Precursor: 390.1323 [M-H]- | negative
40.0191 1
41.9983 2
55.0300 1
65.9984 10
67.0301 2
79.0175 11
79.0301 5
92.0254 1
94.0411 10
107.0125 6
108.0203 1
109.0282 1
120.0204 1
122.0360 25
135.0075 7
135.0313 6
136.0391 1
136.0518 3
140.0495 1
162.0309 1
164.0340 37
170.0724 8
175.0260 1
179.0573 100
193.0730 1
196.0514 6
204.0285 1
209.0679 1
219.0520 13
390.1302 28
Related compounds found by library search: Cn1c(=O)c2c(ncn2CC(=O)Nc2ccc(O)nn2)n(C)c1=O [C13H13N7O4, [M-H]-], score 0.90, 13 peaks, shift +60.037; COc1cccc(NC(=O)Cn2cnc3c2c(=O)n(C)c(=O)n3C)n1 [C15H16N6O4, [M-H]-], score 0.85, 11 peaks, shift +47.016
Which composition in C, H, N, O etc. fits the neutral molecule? C19H17N7O3
Assign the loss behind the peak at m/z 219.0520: C10H9N3
Assigned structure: Cn1c(=O)c2c(ncn2CC(=O)Nc2ccc(-c3ccccc3)nn2)n(C)c1=O
Which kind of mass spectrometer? Orbitrap ID-X, MSn scans merged into one pseudo-MS2
CE: NCE 20/30/40/60 merged
